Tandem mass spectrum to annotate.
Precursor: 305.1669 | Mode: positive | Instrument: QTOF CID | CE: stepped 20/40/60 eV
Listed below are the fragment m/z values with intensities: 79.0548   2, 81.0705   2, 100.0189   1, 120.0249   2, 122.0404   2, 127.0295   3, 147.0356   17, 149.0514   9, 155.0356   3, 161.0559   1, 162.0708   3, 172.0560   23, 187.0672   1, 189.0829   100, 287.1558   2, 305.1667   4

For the [M+H]+ case the neutral comes to 305.1669 - 1.0073 = 304.1596 Da.
With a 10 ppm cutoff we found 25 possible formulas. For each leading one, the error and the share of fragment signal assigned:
C8H23F2N6O2P +2.7 ppm, 75%
C17H21FN2O2 +3.0 ppm, 94%
C10H18F2N8O +8.1 ppm, 75%
The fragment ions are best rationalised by C17H21FN2O2 (delta +3.0 ppm, RDBE 8).
What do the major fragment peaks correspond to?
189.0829 C11H10FN2+, loss of C6H12O2
172.0560 C11H7FN+, loss of C6H15NO2
149.0514 C8H6FN2+, loss of C9H16O2
147.0356 C8H4FN2+, loss of C9H18O2
127.0295 C8H3N2+, loss of C9H19FO2
Fragment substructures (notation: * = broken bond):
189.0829 *C1CCCN1c1cccc(F)c1C#N
149.0514 *CN(*)c1cccc(F)c1C#N
147.0356 *CN(*)c1cccc(F)c1C#N
Taken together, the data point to CC1(O)CCOCC1C1CCCN1c1cccc(F)c1C#N (C17H21FN2O2).
